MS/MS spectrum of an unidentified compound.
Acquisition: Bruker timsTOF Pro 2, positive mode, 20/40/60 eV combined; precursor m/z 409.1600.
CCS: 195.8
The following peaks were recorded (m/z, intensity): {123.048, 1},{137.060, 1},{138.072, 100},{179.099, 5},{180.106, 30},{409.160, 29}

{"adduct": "[M+H]+", "precursor_ion": "C20H26FN2O4S+", "formula": "C20H25FN2O4S", "smiles": "CCOc1ccc(OCC)c(S(=O)(=O)N2CCN(c3ccc(F)cc3)CC2)c1", "name": "1-(2,5-diethoxybenzenesulfonyl)-4-(4-fluorophenyl)piperazine"}
